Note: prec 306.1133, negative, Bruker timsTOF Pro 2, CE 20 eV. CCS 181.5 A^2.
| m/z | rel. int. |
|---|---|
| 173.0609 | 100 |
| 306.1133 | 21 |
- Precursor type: [M-H]-
- Molecular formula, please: C19H17NO3
- Seeing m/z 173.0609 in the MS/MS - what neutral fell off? C8H7NO
- Elucidated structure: Cc1cccc(NC(=O)c2cc(=O)c3c(C)cc(C)cc3o2)c1
